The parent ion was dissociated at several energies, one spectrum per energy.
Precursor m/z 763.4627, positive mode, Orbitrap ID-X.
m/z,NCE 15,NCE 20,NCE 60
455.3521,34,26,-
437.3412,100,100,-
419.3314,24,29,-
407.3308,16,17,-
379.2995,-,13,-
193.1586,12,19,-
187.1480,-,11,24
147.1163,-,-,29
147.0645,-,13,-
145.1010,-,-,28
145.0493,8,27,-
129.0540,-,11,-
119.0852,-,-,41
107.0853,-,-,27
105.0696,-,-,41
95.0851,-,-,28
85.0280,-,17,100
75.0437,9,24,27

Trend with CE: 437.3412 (C30H45O2+) dominant early, 85.0280 (C4H5O2+) dominant late.
1. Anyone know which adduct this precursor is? [M+H-H2O]+
2. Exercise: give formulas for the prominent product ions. 455.3521 C30H47O3+; 437.3412 C30H45O2+; 419.3314 C30H43O+; 407.3308 C29H43O+; 379.2995 C27H39O+; 193.1586 C13H21O+; 187.1480 C14H19+; 147.1163 C11H15+
3. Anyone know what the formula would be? C42H68O13
4. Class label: Prenol lipids
5. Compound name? saikosaponin B
6. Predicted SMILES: CC1OC(OC2CCC3(C)C(CCC4(C)C3C=CC3=C5CC(C)(C)CCC5(CO)C(O)CC34C)C2(C)CO)C(O)C(OC2OC(CO)C(O)C(O)C2O)C1O
